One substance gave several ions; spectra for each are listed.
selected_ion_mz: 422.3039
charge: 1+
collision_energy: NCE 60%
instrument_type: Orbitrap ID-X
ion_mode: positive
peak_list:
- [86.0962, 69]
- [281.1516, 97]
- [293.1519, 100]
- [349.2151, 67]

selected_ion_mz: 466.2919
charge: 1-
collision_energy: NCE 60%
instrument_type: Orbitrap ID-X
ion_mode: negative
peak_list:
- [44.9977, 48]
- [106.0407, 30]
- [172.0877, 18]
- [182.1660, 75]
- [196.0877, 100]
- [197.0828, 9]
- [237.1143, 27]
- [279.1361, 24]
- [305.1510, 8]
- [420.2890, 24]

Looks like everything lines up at 421.2966 from 422.3039 as [M+H]+; 421.2937 from 466.2919 as [M+HCOO]- neutral.
Neutral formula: C24H35N7
Assign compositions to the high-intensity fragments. from the [M+HCOO]- precursor, 420.2890 C24H34N7-, 305.1510 C17H17N6-, 279.1361 C15H15N6-, 172.0877 C10H10N3-, 106.0407 C5H4N3-
Class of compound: Aminoquinolines and derivatives
Best-matching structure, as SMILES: c1cc2nc(C)cc(N)c2cc1Nc1cc(C)nc(NC(C)CCCN(CC)CC)n1
